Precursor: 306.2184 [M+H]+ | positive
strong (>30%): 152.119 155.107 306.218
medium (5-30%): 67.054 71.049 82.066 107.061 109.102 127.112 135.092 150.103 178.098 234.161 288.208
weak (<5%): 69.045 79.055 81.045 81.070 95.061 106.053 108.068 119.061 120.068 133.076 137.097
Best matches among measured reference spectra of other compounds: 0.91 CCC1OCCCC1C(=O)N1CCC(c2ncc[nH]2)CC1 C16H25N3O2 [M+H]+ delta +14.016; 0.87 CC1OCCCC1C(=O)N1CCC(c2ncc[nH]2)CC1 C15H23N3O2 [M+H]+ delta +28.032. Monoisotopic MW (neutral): 305.2103. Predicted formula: C17H27N3O2. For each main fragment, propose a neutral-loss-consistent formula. 234.161 C13H20N3O+; 178.098 C9H12N3O+; 155.107 C9H15O2+; 152.119 C8H14N3+; 135.092 C8H11N2+. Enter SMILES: c1(C2CCN(C(=O)C3CCCOC3C(C)C)CC2)ncc[nH]1. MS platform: Bruker timsTOF Pro 2. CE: 20/40/60 eV combined. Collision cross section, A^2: 174.0.
